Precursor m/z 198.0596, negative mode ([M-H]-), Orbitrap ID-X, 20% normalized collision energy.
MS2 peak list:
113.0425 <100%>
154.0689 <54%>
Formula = C9H13NO2S
Smiles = Cc1nc(CC(C)C)c(C(=O)O)s1
